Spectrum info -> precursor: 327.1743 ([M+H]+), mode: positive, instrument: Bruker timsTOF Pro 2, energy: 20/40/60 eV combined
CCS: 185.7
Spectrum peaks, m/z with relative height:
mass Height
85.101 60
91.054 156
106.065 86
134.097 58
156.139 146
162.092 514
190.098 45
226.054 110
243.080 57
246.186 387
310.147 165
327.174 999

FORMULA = C16H26N2O3S
SMILES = CCC(CC)CN(CC)C(=O)Cc1ccc(S(N)(=O)=O)cc1
